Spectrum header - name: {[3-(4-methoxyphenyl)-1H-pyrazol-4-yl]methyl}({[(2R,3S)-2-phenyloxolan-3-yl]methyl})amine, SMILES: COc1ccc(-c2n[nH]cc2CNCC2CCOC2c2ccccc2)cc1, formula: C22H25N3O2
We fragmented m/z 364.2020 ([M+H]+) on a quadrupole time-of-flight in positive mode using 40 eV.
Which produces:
Ion m/z	RelativeIntensity
187.0873	100
160.0763	19
172.0643	15
170.0607	9
156.0683	3
Ion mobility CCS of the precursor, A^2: 254.0
